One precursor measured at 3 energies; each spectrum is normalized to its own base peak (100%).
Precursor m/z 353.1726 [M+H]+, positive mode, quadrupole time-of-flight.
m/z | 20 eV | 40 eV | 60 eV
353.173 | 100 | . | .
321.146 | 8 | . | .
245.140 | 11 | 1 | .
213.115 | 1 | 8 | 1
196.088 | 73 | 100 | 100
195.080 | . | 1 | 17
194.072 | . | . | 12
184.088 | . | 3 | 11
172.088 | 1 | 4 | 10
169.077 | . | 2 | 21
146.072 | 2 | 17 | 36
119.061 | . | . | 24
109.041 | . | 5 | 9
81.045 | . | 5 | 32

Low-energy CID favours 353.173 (C18H21N6O2+), whereas high-energy CID favours 196.088 (C12H10N3+).
1. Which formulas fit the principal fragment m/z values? 245.140 C13H17N4O+; 196.088 C12H10N3+; 194.072 C12H8N3+; 184.088 C11H10N3+; 169.077 C11H9N2+; 146.072 C8H8N3+; 119.061 C7H7N2+; 81.045 C4H5N2+
2. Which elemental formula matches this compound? C18H20N6O2
3. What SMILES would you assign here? COC1CC(c2nc(-c3cccnc3)c[nH]2)N(C(=O)Cc2ccn[nH]2)C1
4. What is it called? 1-[(2S,4R)-4-methoxy-2-[4-(pyridin-3-yl)-1H-imidazol-2-yl]pyrrolidin-1-yl]-2-(1H-pyrazol-5-yl)ethan-1-one
